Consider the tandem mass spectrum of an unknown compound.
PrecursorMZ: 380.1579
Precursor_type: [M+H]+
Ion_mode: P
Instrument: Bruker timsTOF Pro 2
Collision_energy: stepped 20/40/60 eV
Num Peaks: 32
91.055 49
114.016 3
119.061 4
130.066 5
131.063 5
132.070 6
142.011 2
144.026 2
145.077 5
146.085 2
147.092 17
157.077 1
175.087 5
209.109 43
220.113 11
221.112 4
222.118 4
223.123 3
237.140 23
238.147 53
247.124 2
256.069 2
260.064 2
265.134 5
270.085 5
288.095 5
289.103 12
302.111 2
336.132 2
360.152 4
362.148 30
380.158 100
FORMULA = C22H19F2N3O
SMILES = O=C(c1ncc(F)cc1F)N1CCCN(Cc2ccccc2)c2ccccc21
NAME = 1-benzyl-5-(3,5-difluoropyridine-2-carbonyl)-2,3,4,5-tetrahydro-1H-1,5-benzodiazepine
